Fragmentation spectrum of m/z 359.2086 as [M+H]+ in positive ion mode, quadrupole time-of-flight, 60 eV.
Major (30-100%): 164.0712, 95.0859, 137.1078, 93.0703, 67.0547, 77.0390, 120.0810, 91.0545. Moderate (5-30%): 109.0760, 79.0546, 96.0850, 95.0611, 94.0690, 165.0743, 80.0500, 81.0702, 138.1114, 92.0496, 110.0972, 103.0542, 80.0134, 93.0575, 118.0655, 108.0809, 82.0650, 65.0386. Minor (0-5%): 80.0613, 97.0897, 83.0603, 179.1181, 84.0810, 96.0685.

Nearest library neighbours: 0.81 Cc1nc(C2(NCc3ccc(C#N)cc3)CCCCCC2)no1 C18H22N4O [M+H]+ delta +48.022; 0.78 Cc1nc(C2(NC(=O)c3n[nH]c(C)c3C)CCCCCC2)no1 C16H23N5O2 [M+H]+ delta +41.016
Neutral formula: C19H26N4O3
Interpreted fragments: 164.0712 C9H10NO2+, 137.1078 C8H13N2+, 95.0859 C7H11+, 93.0703 C7H9+, 67.0547 C5H7+
Proposed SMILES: Cc1nc(C2(NC(=O)c3noc4c3CCCCC4)CCCCCC2)no1
Identified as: N-[1-(5-methyl-1,2,4-oxadiazol-3-yl)cycloheptyl]-4H,5H,6H,7H,8H-cyclohepta[d][1,2]oxazole-3-carboxamide
